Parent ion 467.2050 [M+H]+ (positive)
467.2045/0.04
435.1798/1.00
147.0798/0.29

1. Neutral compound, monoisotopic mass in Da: 466.1992
2. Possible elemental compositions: C24H22N10O (-0.2 ppm), C18H29F3N6O3S (+0.7 ppm), C23H34F4OS2 (-2.1 ppm), C27H30O7 (-3.1 ppm); 118 CHNOPSFCl formulas within 5 ppm
3. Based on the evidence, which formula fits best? C27H30O7
4. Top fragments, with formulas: 435.1798 C26H27O6+; 147.0798 C10H11O+
5. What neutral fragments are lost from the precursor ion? CH4O (methanol) to 435.1798
6. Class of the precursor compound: Lipids and lipid-like molecules > Prenol lipids
7. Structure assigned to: Nimbolide
8. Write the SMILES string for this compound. COC(=O)CC1C2(C)C3=C(C)C(c4ccoc4)CC3OC2C2OC(=O)C3(C)C=CC(=O)C1(C)C23
9. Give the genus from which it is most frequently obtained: Azadirachta
10. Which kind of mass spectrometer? Orbitrap ID-X
11. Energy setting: NCE 20%
